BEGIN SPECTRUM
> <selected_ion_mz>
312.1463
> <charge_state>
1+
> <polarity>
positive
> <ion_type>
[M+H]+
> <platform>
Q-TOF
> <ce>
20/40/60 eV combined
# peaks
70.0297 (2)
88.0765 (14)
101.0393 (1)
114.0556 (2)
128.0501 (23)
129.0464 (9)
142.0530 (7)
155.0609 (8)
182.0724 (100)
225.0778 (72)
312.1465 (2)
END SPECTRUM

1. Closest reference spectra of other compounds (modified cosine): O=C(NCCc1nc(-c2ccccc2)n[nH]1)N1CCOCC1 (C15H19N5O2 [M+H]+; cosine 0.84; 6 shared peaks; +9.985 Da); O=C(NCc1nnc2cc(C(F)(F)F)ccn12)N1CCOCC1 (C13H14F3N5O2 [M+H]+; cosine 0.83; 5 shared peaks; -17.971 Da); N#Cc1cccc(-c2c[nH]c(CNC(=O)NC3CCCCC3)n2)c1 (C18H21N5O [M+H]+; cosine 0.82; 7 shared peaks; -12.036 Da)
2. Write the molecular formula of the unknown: C16H17N5O2
3. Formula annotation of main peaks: 225.0778 C12H9N4O+, 182.0724 C11H8N3+, 155.0609 C10H7N2+, 142.0530 C9H6N2+, 128.0501 C9H6N+, 88.0765 C4H10NO+
4. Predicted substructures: nitrile; urea; benzene ring; morpholine; imidazole
5. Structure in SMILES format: N(Cc1nc(-c2cccc(C#N)c2)c[nH]1)C(=O)N1CCOCC1
6. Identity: N-{[4-(3-cyanophenyl)-1H-imidazol-2-yl]methyl}morpholine-4-carboxamide
